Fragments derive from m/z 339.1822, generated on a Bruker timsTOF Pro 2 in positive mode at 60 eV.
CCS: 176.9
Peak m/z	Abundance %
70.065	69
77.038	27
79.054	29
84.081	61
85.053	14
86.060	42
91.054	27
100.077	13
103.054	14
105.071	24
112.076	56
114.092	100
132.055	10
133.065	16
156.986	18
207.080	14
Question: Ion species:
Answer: [M+H]+
Question: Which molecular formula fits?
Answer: C19H22N4O2
Question: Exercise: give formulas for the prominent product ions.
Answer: 114.092 C6H12NO+; 84.081 C5H10N+; 70.065 C4H8N+
Question: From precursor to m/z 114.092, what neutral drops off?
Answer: C13H11N3O
Question: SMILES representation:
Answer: N#Cc1ccnc(NCc2cccc(OCCN3CCOCC3)c2)c1
